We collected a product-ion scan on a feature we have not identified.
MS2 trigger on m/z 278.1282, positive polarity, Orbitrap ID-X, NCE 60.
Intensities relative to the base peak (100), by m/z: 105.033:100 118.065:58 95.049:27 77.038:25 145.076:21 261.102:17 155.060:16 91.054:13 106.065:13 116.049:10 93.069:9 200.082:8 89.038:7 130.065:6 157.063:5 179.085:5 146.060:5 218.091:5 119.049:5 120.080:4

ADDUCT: [M+H]+
FORMULA: C17H15N3O
SMILES: c1cc(C)ccc1-n1cnc(N)c1C(=O)c1ccccc1
